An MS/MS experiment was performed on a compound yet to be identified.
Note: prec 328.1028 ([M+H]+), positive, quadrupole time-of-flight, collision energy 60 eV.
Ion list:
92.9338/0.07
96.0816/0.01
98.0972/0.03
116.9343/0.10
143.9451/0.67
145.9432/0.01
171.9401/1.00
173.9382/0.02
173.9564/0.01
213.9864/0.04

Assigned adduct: [M+H]+. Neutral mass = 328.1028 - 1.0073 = 327.0955 Da.
Allowing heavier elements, C14H22BrN3O fits at +2.7 ppm (RDBE 5).
Subformula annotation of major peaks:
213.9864 C8H9BrNO+, loss of C6H14N2
171.9401 C5H3BrNO+, loss of C9H20N2
143.9451 C4H3BrN+, loss of C10H20N2O
Q: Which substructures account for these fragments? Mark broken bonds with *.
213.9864 *C(=O)c1cc(Br)cn1C(C)C
171.9401 *C(=O)c1cc(Br)cn1*
143.9451 *c1cc(Br)cn1*
Result: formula C14H22BrN3O, SMILES CC(C)n1cc(Br)cc1C(=O)N1CCCCC1CN
